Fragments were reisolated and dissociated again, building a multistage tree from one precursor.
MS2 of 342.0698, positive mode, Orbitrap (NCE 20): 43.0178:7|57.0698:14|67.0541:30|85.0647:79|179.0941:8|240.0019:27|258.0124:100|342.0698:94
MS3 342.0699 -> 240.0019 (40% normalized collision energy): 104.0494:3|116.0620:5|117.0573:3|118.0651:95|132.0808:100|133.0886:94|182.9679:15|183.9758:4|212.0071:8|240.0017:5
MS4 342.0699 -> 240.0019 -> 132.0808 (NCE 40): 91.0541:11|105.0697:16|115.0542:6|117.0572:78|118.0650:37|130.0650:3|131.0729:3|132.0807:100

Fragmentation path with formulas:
C15H21BrNO3+ -(C5H10O2)-> C10H11BrNO+ -(CHBrO)-> C9H10N+
Question: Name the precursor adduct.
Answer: [M+H]+
Question: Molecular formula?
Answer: C15H20BrNO3
Question: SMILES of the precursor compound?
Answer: c1c(Br)cc(N(CC)C2CCOCC2)c(C)c1C(=O)O
